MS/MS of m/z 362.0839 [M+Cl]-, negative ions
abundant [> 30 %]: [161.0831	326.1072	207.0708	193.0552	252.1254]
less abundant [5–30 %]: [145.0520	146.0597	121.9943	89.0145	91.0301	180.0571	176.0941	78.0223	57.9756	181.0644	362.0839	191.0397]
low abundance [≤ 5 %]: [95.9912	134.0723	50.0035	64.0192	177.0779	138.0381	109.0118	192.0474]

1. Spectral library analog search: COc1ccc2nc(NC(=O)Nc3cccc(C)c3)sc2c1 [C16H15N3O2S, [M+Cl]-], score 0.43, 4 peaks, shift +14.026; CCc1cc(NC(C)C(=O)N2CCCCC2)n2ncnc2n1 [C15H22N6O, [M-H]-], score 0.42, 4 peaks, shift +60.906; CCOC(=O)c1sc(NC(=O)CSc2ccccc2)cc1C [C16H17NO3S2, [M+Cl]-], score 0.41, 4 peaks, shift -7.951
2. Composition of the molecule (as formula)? C16H17N5OS
3. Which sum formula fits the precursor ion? C16H17ClN5OS-
4. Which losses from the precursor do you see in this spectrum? ClH (hydrogen chloride) to 326.1072
5. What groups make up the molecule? amide, thioether, benzene ring
6. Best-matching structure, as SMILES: CC(C)c1nnc2ccc(SCC(=O)Nc3ccccc3)nn12
7. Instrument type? Orbitrap ID-X, MSn scans merged into one pseudo-MS2
8. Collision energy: stepped or merged NCE 15/20/40/60
